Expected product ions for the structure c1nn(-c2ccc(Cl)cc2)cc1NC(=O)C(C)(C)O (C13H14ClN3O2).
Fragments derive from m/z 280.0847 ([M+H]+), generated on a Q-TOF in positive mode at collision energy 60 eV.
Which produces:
80.050:22  82.053:25  104.050:29  111.000:100  117.058:21  130.066:37  131.062:43  132.068:65  138.011:19  140.027:17  151.018:23  157.076:14
CCS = 170.7
